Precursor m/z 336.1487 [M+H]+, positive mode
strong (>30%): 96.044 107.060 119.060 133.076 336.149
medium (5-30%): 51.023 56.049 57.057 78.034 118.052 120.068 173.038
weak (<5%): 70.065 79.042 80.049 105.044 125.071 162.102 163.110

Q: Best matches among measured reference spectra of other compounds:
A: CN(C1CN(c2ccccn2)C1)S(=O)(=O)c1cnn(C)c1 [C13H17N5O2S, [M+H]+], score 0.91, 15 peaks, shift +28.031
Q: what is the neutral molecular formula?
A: C15H21N5O2S
Q: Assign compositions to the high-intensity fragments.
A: 133.076 C8H9N2+, 119.060 C7H7N2+, 107.060 C6H7N2+
Q: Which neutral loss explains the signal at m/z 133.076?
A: C7H13N3O2S
Q: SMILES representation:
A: c1ccnc(N2CC(N(C)S(=O)(=O)c3c(C)nn(C)c3C)C2)c1
Q: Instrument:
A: Orbitrap ID-X, MSn scans merged into one pseudo-MS2
Q: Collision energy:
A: NCE 20/40/45/60 merged
